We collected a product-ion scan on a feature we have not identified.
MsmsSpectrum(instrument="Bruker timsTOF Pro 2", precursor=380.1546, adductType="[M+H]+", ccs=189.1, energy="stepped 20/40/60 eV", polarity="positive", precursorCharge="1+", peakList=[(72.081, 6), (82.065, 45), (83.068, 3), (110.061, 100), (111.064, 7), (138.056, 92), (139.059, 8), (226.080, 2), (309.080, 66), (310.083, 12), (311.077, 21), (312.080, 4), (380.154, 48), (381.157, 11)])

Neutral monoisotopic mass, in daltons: 379.1463
Best-matching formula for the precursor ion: C19H24ClFN3O2+
What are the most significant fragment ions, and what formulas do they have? 309.080 C15H15ClFN2O2+; 138.056 C7H8NO2+; 82.065 C5H8N+; 72.081 C4H10N+
What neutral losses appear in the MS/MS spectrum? C4H9N (pyrrolidine) to 309.080
Q: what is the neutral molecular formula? C19H23ClFN3O2
Equivalents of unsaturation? 9
Which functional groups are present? amide; tertiary amine; benzene ring; pyrrolidine; aryl fluoride; aryl chloride
SMILES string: CCc1nc(C)c(C(=O)NCC(c2c(F)cccc2Cl)N2CCCC2)o1
Annotated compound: N-[2-(2-chloro-6-fluorophenyl)-2-(pyrrolidin-1-yl)ethyl]-2-ethyl-4-methyl-1,3-oxazole-5-carboxamide
